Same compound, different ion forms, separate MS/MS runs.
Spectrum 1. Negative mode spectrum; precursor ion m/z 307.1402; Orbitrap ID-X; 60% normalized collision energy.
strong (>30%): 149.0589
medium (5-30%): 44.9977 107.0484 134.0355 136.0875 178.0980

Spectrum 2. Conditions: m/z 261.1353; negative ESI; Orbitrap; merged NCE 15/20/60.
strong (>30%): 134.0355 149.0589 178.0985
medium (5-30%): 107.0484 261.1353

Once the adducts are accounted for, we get 262.1420 from 307.1402 as [M+HCOO]-, 262.1426 from 261.1353 as [M-H]-.
Question: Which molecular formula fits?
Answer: C13H18N4O2
Question: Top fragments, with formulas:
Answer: from the [M+HCOO]- precursor, 178.0980 C9H12N3O-; 149.0589 C7H7N3O-; 136.0875 C7H10N3-; 134.0355 C6H4N3O-; 107.0484 C5H5N3-
Question: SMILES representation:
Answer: CCN(C(C)=O)c1ccc(NC(=O)NC2CC2)cn1
